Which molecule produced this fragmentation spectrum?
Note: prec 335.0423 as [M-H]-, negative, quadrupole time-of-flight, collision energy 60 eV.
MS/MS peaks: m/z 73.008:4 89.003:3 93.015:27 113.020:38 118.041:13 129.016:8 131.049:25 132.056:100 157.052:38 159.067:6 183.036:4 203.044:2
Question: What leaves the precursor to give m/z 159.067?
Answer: C6H2F2O2S
Question: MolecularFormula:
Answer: C14H10F2N4O2S
Question: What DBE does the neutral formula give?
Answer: 11
Question: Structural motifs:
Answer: aniline nitrogen; sulfonamide; benzene ring; pyridine; pyrazole; aryl fluoride
Question: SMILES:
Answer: c1(-n2cccn2)ncccc1NS(=O)(=O)c1cc(F)cc(F)c1
